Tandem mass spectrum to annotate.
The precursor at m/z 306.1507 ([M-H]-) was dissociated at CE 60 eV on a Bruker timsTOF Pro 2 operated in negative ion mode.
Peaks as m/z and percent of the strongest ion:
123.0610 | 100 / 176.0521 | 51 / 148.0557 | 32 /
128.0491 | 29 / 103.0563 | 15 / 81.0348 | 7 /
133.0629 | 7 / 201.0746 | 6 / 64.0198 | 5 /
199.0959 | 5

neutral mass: 307.1584
precursor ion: C17H21FNO3-
fragments: 176.0521 C10H7FNO-, 148.0557 C9H7FN-, 123.0610 C8H8F-
formula: C17H22FNO3
groups: amide; alcohol; benzene ring; aryl fluoride
smiles: Cc1cc(F)cc(C)c1C(=O)NC1CC(O)C12CCOCC2
